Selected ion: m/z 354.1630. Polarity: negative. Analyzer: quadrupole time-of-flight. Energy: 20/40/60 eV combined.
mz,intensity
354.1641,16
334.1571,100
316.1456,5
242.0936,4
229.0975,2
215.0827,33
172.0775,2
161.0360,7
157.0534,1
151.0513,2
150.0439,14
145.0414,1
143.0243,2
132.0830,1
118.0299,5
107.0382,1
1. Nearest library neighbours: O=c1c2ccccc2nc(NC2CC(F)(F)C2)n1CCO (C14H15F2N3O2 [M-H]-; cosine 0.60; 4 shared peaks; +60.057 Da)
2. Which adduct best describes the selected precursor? [M-H]-
3. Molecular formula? C20H22FN3O2
4. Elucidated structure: O=C(Nc1cc(C(N)=O)ccc1F)C1CCCN(Cc2ccccc2)C1
